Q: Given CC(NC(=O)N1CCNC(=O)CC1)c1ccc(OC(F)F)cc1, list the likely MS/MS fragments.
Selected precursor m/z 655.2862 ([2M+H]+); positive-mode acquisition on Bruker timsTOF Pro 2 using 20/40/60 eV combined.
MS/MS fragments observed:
strong (>30%): 171.0618 [C9H9F2O+] 158.0926 [C6H12N3O2+]
medium (5-30%): 141.0654 [C6H9N2O2+] 99.0558 [C4H7N2O+] 115.0876 [C5H11N2O+] 121.0648 [C8H9O+]
Collision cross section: 229.7
